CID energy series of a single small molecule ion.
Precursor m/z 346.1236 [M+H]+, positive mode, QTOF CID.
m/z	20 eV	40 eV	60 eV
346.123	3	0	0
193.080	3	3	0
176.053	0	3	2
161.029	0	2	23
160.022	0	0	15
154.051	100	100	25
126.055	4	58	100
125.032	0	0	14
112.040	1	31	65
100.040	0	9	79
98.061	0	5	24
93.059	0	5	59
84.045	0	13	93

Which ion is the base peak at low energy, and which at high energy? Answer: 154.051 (C7H8NO3+) and 126.055 (C6H8NO2+), respectively.
Exercise: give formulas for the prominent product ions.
161.029 C9H7NS+, 160.022 C9H6NS+, 154.051 C7H8NO3+, 126.055 C6H8NO2+, 112.040 C5H6NO2+, 100.040 C4H6NO2+, 98.061 C5H8NO+, 93.059 C6H7N+
Which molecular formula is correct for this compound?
C17H19N3O3S
Resolved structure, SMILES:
CC(CNC(=O)CCN1C(=O)CCC1=O)c1nc2ccccc2s1
